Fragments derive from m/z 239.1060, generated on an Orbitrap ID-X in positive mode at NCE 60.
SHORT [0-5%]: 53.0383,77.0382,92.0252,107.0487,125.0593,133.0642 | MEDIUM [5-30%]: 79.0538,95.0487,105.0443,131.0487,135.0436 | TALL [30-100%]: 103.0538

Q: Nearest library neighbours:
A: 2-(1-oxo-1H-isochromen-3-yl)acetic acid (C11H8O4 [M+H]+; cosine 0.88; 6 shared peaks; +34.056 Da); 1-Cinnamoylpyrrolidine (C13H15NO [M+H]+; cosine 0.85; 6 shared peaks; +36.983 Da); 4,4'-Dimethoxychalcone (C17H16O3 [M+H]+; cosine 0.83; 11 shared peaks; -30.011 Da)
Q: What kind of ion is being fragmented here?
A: [M+H]+
Q: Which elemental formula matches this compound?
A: C16H14O2
Q: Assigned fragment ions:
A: 135.0436 C8H7O2+; 131.0487 C9H7O+; 103.0538 C8H7+; 95.0487 C6H7O+; 79.0538 C6H7+
Q: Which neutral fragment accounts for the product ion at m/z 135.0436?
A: C8H8
Q: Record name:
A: 4'-Methoxychalcone
Q: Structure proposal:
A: COc1ccc(C(=O)C=Cc2ccccc2)cc1
